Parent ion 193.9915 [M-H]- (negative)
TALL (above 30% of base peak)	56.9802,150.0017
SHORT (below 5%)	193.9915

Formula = C8H5NO3S
Groups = carboxylic acid, furan, thiazole
Smiles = O=C(O)c1cnc(-c2ccoc2)s1
Instrument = Orbitrap ID-X, MSn scans merged into one pseudo-MS2
Collision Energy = merged NCE 15/20/40/60
